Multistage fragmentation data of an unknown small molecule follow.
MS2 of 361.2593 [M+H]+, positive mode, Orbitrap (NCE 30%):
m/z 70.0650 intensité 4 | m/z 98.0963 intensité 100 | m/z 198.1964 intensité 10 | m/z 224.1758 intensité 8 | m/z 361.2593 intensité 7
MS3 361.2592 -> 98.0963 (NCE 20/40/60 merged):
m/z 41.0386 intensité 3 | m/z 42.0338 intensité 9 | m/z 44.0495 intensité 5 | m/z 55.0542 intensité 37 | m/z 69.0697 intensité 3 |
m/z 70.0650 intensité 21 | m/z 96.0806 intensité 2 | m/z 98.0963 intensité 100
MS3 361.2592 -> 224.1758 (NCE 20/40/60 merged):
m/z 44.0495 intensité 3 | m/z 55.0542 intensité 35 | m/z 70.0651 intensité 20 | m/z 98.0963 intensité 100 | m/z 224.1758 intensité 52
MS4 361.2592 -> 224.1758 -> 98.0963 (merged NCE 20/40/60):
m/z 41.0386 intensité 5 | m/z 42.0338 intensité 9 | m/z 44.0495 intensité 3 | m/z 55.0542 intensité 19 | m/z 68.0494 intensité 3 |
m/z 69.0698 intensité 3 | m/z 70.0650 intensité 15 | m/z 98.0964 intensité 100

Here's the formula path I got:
C20H33N4O2+ -(C14H21N3O2)-> C6H12N+
C20H33N4O2+ -(C8H11NO)-> C12H22N3O+ -(C6H10N2O)-> C6H12N+
Q: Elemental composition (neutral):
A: C20H32N4O2
Q: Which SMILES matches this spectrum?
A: COCc1cccc(NC(=O)NC2CCN(C3CCN(C)CC3)CC2)c1
